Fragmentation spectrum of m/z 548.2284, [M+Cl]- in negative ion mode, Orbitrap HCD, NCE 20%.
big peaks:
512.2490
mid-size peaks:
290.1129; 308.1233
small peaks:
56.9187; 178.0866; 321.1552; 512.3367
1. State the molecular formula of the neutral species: C26H35N5O6
2. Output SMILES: CC(NC(=O)C(N)Cc1ccc(O)cc1)C(=O)NCC(=O)N(C)C(Cc1ccccc1)C(=O)NCCO
3. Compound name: DAMGO
